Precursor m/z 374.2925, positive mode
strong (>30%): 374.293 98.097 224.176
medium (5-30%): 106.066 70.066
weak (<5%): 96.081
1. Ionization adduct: [M+H]+
2. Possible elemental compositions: C18H36FN5O2 (-0.2 ppm), C21H35N5O (+2.8 ppm), C21H43NS2 (+4.1 ppm); 9 CHNOPSFCl formulas within 10 ppm
3. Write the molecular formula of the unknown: C21H35N5O
4. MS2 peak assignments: 224.176 C12H22N3O+; 106.066 C7H8N+; 98.097 C6H12N+; 70.066 C4H8N+
5. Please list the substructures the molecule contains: tertiary amine; urea; pyridine; piperidine
6. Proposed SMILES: CCN(C(=O)NC1CCN(C2CCN(C)CC2)CC1)C(C)c1cccnc1
7. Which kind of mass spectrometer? Bruker timsTOF Pro 2
8. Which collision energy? 20/40/60 eV combined
9. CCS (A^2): 193.3
